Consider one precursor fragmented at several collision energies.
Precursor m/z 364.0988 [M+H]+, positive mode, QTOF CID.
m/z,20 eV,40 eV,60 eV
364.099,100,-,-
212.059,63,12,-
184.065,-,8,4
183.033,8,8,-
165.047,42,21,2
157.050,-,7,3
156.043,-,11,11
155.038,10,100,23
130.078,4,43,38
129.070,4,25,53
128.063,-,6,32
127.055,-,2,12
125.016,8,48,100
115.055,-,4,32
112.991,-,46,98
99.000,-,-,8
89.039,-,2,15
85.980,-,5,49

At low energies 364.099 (C18H20Cl2N3O+) dominates the spectrum; 125.016 (C7H6Cl+) does so at high energies.
{"formula": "C18H19Cl2N3O", "smiles": "N1(C(=O)c2nc(C(C)C)ncc2Cl)CC(Cc2ccccc2Cl)C1"}
